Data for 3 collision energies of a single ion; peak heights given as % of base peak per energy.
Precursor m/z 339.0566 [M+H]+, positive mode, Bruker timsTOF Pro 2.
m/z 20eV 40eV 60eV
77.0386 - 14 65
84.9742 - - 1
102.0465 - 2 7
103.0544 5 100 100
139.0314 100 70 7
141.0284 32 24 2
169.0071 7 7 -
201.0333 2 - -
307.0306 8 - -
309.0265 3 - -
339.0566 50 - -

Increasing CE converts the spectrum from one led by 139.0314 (C8H8Cl+) to one led by 103.0544 (C8H7+).
Q: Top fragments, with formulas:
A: 139.0314 C8H8Cl+, 103.0544 C8H7+, 77.0386 C6H5+
Q: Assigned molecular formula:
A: C15H15ClN2O3S
Q: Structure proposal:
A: Cc1[nH]c(=O)nc(SCCc2ccccc2Cl)c1C(=O)OC
Q: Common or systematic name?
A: methyl 4-{[2-(2-chlorophenyl)ethyl]sulfanyl}-6-methyl-2-oxo-1,2-dihydropyrimidine-5-carboxylate
